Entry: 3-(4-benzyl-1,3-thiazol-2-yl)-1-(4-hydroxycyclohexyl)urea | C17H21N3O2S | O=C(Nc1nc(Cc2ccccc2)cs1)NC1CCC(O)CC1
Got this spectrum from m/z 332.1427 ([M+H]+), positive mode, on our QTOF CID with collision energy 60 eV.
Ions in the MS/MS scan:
above 30% of base peak: 113.017
5-30%: 91.055; 86.006; 70.996
below 5%: 191.064; 138.997
CCS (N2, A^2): 186.6
